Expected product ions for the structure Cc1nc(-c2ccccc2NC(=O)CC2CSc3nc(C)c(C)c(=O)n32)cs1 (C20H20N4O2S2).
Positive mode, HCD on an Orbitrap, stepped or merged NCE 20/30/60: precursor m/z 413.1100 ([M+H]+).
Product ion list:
mass_to_charge = [136.0755, 162.0787, 181.0430, 195.0587, 223.0537, 229.0796, 257.0746]
intensity = [17, 2, 2, 23, 100, 2, 9]
